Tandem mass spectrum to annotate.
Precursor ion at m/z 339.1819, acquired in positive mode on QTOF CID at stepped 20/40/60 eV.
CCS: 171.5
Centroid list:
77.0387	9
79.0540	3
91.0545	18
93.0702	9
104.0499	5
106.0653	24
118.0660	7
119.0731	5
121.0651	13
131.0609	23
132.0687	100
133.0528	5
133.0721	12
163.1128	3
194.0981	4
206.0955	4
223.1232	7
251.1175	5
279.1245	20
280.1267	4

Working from [M+H]+: M = 339.1819 - 1.0073 = 338.1746 Da.
The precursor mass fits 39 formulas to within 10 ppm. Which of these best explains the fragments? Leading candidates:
C19H22N4O2 +1.0 ppm, 97%
C16H23FN4O3 -2.4 ppm, 87%
C12H19FN10O +5.6 ppm, 93%
C16H26N4O2S -8.9 ppm, 90%
C15H18N10 +9.0 ppm, 86%
Fragment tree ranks C19H22N4O2 first (+1.0 ppm, RDBE 11).
Peak-by-peak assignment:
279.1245 C16H15N4O+, loss of C3H8O
121.0651 C8H9O+, loss of C11H14N4O
118.0660 C8H8N+, loss of C11H15N3O2
106.0653 C7H8N+, loss of C12H15N3O2
93.0702 C7H9+, loss of C12H14N4O2
91.0545 C7H7+, loss of C12H16N4O2; benzyl/tropylium
77.0387 C6H5+, loss of C13H18N4O2; phenyl
ID: C(OC(C)C)c1ccc(CNC(=O)Cn2nnc3ccccc32)cc1  FORMULA: C19H22N4O2
